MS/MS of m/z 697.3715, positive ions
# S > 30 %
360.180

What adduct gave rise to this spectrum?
[2M+Na]+
Neutral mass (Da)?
337.1903
Which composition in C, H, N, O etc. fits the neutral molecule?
C19H23N5O
What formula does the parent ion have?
C38H46N10NaO2+
Annotate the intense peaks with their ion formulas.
360.180 C19H23N5NaO+
Instrument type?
Bruker timsTOF Pro 2
Which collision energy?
stepped 20/40/60 eV
Collision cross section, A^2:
271.9
